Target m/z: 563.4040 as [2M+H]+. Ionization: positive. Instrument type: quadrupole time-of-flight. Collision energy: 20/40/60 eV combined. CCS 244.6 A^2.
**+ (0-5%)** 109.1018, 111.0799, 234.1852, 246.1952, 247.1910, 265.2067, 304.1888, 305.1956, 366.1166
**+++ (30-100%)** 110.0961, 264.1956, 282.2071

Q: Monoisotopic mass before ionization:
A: 281.1991
Q: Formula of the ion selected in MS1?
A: C32H55N2O6+
Q: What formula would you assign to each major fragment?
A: 282.2071 C16H28NO3+; 264.1956 C16H26NO2+; 234.1852 C15H24NO+; 110.0961 C7H12N+; 109.1018 C8H13+
Q: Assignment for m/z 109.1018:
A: C8H13+
Q: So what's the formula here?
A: C16H27NO3
Q: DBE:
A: 4
Q: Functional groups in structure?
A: amide, alcohol, pyrrolidine
Q: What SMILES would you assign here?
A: O=C(CCCC1CCOCC1)N1CCC(O)(C2CC2)C1
